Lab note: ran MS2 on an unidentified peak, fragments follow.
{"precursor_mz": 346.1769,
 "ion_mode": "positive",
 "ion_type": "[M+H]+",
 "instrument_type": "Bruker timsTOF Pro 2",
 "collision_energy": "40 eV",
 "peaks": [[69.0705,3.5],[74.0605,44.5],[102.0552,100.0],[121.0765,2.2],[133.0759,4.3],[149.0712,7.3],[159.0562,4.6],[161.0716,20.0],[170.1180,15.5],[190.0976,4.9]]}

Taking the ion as [M+H]+, the neutral mass is 346.1769 - 1.0073 = 345.1696 Da.
Searched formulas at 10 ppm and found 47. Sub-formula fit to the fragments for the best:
C11H23N9O2S +0.2 ppm, 96%
C9H25FN7O4P +1.9 ppm, 95%
C18H23N3O4 +2.2 ppm, 98%
C12H24N7O3P +5.2 ppm, 96%
C11H20FN9O3 +6.7 ppm, 98%
Candidate C18H23N3O4 preferred (+2.2 ppm, RDBE 9); candidates such as C11H20FN9O3 achieve the same coverage only with more heteroatom kinds.
Peak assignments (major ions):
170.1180 C9H16NO2+, loss of C9H8N2O2
161.0716 C9H9N2O+, loss of C9H15NO3
149.0712 C8H9N2O+, loss of C10H15NO3
102.0552 C4H8NO2+, loss of C14H16N2O2
74.0605 C3H8NO+, loss of C15H16N2O3
Cleaved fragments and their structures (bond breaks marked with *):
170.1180 *CN(CC(=O)OC)C1CCCC1
149.0712 *N1CC(=O)Nc2ccccc21
102.0552 *CN(*)CC(=O)OC
The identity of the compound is N1(C(=O)CN(CC(=O)OC)C2CCCC2)CC(=O)Nc2ccccc21, formula C18H23N3O4.
